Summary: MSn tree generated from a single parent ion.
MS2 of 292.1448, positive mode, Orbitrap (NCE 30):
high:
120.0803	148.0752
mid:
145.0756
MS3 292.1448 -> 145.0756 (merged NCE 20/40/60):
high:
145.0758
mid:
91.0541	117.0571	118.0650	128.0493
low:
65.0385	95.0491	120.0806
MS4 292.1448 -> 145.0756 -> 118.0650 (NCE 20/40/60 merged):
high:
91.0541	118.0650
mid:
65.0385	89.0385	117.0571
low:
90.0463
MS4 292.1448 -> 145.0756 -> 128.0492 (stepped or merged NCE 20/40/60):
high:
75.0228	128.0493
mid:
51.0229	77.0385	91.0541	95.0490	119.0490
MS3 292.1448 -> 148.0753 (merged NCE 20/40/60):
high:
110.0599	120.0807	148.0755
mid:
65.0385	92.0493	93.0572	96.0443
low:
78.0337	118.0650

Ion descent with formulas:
C18H18N3O+ -(C9H9NO)-> C9H9N2+ -(CHN)-> C8H8N+
C18H18N3O+ -(C9H9NO)-> C9H9N2+ -(H3N)-> C9H6N+
C18H18N3O+ -(C9H8N2)-> C9H10NO+
Adduct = [M+H]+
Formula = C18H17N3O
Smiles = c1ccc(CCCC(=O)Nc2cnc3ccccc3c2)nc1
